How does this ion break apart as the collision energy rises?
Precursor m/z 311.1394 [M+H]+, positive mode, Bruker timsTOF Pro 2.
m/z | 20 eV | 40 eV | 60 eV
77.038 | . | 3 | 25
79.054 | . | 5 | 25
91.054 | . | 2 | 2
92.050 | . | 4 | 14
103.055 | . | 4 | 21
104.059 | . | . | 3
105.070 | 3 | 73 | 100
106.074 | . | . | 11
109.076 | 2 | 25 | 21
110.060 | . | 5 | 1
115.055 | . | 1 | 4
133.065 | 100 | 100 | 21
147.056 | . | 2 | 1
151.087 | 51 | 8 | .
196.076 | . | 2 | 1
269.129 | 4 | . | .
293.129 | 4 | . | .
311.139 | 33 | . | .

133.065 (C9H9O+) is most intense at low collision energy but is overtaken by 105.070 (C8H9+) at high collision energy.
1. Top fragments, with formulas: 151.087 C8H11N2O+, 133.065 C9H9O+, 109.076 C6H9N2+, 105.070 C8H9+, 103.055 C8H7+, 92.050 C6H6N+, 79.054 C6H7+, 77.038 C6H5+
2. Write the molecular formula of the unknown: C18H18N2O3
3. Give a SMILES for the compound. CC(=O)Nc1cccc(NC(=O)C2CCOc3ccccc32)c1
